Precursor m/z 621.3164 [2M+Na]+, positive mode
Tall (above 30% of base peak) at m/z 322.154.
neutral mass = 299.1634
formula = C17H21N3O2
precursor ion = C34H42N6NaO4+
smiles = c1(-c2nc(C(=O)NCC3CCCN3CC)co2)ccccc1
instrument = Bruker timsTOF Pro 2
collision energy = stepped 20/40/60 eV
ccs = 257.9
